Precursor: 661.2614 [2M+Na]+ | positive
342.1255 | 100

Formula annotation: C16H21N3O2S. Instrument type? Bruker timsTOF Pro 2. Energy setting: stepped 20/40/60 eV. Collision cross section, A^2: 265.8.
